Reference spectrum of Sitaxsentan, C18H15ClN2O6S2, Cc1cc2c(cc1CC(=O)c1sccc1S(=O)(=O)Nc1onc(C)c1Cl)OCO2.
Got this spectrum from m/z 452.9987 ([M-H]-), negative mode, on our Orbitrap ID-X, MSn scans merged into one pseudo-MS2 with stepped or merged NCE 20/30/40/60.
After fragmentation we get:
# intense [over 30%]
41.9982 391.0049 417.0206 [C18H13N2O6S2-] 452.9973 [C18H14ClN2O6S2-]
# moderate [5 to 30%]
52.0188 [C3H2N-] 79.9724 [C4S-] 131.0012 [C4H4ClN2O-] 363.9940
